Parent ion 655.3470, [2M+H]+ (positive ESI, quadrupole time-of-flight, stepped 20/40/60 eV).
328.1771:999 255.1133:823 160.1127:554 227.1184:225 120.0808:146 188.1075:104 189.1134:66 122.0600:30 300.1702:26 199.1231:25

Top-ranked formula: C17H21N5O2
Best-matching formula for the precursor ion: C34H43N10O4+
Elucidated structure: n1nn(C2CCCN(c3ccc(C)cc3)C2=O)cc1C(=O)N(C)C
Record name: N,N-dimethyl-1-[1-(4-methylphenyl)-2-oxopiperidin-3-yl]-1H-1,2,3-triazole-4-carboxamide
